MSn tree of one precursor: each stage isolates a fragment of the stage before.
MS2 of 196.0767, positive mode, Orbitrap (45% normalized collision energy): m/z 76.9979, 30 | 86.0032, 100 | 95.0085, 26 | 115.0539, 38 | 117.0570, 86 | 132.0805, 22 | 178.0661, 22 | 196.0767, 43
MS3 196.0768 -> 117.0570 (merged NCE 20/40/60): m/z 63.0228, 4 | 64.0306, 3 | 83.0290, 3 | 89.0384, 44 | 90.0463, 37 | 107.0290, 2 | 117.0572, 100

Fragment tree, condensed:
C10H11FNO2+ -(C2H4FO2)-> C8H7N+
ADDUCT: [M+H]+
FORMULA: C10H10FNO2
SMILES: O=C(O)c1c(F)ccc2c1CNCC2
